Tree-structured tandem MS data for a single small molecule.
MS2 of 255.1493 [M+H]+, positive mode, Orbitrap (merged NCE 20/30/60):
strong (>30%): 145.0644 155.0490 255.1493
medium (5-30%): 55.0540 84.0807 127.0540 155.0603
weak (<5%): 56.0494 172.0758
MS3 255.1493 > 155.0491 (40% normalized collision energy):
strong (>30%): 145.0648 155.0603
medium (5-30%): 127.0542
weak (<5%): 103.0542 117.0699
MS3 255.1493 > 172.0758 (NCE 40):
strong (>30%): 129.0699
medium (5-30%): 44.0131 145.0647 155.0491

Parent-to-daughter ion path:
C16H19N2O+ -(C5H12N2)-> C11H7O+
C16H19N2O+ -(C5H9N)-> C11H10NO+
Question: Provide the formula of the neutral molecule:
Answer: C16H18N2O
Question: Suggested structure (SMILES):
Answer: O=C(NC1CCNCC1)c1ccc2ccccc2c1
